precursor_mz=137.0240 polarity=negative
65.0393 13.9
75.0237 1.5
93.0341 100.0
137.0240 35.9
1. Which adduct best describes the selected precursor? [M-H]-
2. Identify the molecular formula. C7H6O3
3. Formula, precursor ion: C7H5O3-
4. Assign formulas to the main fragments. 93.0341 C6H5O-; 65.0393 C5H5-
5. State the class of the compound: Benzoic acids and derivatives
6. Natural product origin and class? Shikimates and Phenylpropanoids; Phenolic acids (C6-C1); Simple phenolic acids
7. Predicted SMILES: O=C(O)c1ccccc1O
8. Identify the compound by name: salicylic acid
9. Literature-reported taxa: Nicotiana tabacum, Filipendula ulmaria, Vitis vinifera, Vicia faba, among others
10. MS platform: Orbitrap ID-X
11. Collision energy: NCE 20/30/60 merged
